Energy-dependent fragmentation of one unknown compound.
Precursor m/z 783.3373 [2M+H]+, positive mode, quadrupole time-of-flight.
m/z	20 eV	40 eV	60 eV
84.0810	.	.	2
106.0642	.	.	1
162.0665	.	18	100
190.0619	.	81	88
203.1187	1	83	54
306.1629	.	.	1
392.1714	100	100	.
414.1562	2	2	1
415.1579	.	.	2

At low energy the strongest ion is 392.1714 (C21H22N5O3+), but at high energy 162.0665 (C8H8N3O+) outgrows it.
{"formula": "C21H21N5O3", "smiles": "c1ccc(OC2CCN(C(=O)Cc3c(C)[nH]c4ccnn4c3=O)CC2)cc1C#N"}
